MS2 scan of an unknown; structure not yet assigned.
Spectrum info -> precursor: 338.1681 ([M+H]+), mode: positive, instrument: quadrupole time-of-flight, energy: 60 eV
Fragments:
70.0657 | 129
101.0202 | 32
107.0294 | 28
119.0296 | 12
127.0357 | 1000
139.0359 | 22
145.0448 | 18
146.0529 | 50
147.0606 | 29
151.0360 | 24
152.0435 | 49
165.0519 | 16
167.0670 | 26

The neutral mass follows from [M+H]+ as 338.1681 - 1.0073 = 337.1608 Da.
Elemental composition C17H21F2N3O2 (+1.9 ppm, RDBE 8), picked from 36 formulas within 10 ppm.
Main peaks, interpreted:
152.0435 C6H6N3O2+, loss of C11H16F2
127.0357 C7H5F2+, loss of C10H17N3O2
70.0657 C4H8N+, loss of C13H14F2N2O2; pyrrolinium (proline/pyrrolidine immonium)
Which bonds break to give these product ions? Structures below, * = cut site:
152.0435 *NC(=O)C1CCCN1C(=O)N*
127.0357 *C(*)c1cc(F)ccc1F
The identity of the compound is CNC(=O)C1CCCN1C(=O)NC(c1cc(F)ccc1F)C1CC1, formula C17H21F2N3O2.
